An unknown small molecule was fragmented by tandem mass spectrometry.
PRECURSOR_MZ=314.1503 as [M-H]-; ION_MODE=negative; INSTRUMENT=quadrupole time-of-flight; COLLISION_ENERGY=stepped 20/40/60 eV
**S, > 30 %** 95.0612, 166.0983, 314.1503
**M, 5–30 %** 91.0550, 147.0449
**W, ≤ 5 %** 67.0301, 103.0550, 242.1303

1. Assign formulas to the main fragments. 166.0983 C8H12N3O-, 147.0449 C9H7O2-, 103.0550 C8H7-, 95.0612 C5H7N2-, 91.0550 C7H7-
2. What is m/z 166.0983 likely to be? C8H12N3O-
3. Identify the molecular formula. C17H21N3O3
4. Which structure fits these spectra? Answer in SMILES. CCN(C(=O)c1cnn(CC)c1)C(Cc1ccccc1)C(=O)O
